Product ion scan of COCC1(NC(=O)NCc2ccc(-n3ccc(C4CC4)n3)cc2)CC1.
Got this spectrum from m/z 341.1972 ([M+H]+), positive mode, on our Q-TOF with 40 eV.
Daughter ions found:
197.1079:100 240.1139:64 212.0826:12 170.0972:11 185.1077:8 182.0843:8 157.0763:7 102.0919:5
CCS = 188.8
